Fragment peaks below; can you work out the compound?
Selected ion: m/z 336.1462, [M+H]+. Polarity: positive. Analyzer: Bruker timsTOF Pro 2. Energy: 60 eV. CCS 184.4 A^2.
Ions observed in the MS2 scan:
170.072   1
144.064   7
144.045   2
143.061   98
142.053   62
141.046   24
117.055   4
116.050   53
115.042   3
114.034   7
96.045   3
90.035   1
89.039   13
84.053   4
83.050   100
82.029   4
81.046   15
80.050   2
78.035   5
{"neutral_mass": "335.1382", "formula": "C18H17N5O2", "rdbe": "13", "smiles": "Cc1c(C#N)cccc1-c1nnc(C2OCCC2Cn2cccn2)o1"}
